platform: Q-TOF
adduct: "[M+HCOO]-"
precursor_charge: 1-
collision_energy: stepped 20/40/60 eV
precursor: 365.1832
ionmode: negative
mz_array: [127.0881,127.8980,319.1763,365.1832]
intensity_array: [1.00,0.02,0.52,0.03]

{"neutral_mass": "320.1848", "candidate_formulas": "C16H24N4O3 (+0.5 ppm), C14H26F2N4S (+1.2 ppm), C15H29ClN2O3 (-5.2 ppm), C14H21FN8 (-7.3 ppm), C16H29FO3S (+8.9 ppm); 18 CHNOPSFCl formulas within 10 ppm", "formula": "C16H24N4O3", "fragments": "319.1763 C16H23N4O3-, 127.0881 C6H11N2O-", "smiles": "N1(C(=O)NCc2ccc(OC(C)C)nc2)CCC(C(N)=O)CC1"}
